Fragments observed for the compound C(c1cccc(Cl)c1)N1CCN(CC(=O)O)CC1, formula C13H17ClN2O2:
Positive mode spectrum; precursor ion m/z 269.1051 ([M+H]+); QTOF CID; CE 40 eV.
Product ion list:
Ion m/z, norm. int., annotation
83.061, 4, C4H7N2+
84.068, 13, C4H8N2+
89.039, 7, C7H5+
99.000, 3, 
99.092, 5, C5H11N2+
125.016, 100, C7H6Cl+
